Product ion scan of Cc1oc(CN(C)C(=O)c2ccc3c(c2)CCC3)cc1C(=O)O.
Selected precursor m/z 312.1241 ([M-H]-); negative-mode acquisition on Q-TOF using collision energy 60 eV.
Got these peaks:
M/Z	Height
107.0376	9
108.0447	8
117.0707	100
119.0490	11
133.0629	9
142.0682	9
167.0861	7
174.0931	14
184.0763	9
186.0911	8
197.0978	6
225.0807	8
